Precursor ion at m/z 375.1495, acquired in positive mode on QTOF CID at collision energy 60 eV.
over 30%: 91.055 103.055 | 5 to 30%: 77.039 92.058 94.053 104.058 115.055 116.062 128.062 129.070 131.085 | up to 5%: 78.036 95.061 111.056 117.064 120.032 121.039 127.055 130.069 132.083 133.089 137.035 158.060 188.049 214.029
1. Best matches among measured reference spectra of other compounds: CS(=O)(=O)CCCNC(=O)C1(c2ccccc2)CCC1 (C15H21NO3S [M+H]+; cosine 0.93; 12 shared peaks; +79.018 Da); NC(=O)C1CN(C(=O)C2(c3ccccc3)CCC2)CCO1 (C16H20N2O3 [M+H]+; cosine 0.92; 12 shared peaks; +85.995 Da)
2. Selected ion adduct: [M+H]+
3. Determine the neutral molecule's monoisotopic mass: 374.1413
4. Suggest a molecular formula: C18H22N4O3S
5. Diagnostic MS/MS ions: 77.039 = phenyl
6. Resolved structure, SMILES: CNS(=O)(=O)c1ccc(NC(=O)N(C)CC2(c3ccccc3)CC2)nc1
7. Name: 3-methyl-1-[5-(methylsulfamoyl)pyridin-2-yl]-3-[(1-phenylcyclopropyl)methyl]urea
